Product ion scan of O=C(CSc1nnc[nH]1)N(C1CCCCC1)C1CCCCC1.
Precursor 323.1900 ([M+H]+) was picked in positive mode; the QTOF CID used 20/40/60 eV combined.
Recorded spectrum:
minor [0-5%]: 70.040 [C2H4N3+], 243.110, 144.003
moderate [5-30%]: 100.112 [C6H14N+], 141.024 [C4H5N4S+], 159.034 [C4H7N4OS+], 83.085 [C6H11+], 182.191 [C12H24N+]
major [30-100%]: 114.012 [C3H4N3S+], 241.113 [C10H17N4OS+], 142.007 [C4H4N3OS+], 323.191 [C16H27N4OS+]
CCS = 180.9
